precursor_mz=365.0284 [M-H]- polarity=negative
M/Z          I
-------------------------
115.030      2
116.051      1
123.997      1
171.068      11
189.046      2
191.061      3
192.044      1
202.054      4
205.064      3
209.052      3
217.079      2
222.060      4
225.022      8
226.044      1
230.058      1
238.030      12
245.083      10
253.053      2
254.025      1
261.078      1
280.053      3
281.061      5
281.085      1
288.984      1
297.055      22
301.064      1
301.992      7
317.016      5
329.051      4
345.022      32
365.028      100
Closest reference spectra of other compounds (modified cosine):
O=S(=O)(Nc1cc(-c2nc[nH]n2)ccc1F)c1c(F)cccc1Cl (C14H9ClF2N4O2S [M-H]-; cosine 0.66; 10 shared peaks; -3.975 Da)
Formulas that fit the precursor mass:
C15H12ClFN4O2S (+0.9 ppm), C8H15Cl2F2N6O2P (+4.8 ppm), C10H6F4N6O5 (+5.7 ppm), C14H9F2N4O4P (+7.5 ppm), C12H13Cl2F5N2O (+8.7 ppm); 171 CHNOPSFCl formulas within 10 ppm
Neutral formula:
C15H12ClFN4O2S
Write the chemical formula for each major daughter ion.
345.022 C15H10ClN4O2S-; 329.051 C15H10FN4O2S-; 171.068 C9H7N4-
Give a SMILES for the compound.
c1(S(=O)(=O)Nc2cccc(-c3n[nH]c(C)n3)c2)c(F)cccc1Cl
Instrument:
Bruker timsTOF Pro 2
Energy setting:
20/40/60 eV combined
CCS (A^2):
251.7
